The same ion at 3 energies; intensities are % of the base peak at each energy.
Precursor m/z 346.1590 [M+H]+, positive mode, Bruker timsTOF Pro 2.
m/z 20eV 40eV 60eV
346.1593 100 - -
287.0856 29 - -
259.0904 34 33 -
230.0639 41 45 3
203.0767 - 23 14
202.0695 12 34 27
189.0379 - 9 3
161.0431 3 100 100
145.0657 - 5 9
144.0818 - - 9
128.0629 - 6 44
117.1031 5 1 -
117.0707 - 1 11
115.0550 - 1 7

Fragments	287.0856 C15H15N2O2S+, 259.0904 C14H15N2OS+, 230.0639 C13H12NOS+, 203.0767 C12H13NS+, 202.0695 C12H12NS+
Formula	C18H23N3O2S
Smiles	Cc1ccc(-c2nc(C)sc2CC(=O)NCC(=O)NC(C)C)cc1
